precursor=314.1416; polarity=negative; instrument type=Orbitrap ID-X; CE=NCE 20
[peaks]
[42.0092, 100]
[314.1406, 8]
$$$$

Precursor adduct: [M-H]-. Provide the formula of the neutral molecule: C16H18FN5O. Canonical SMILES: c1cc(-c2ccc(F)cc2)oc1CNc1nnnn1CCCC.
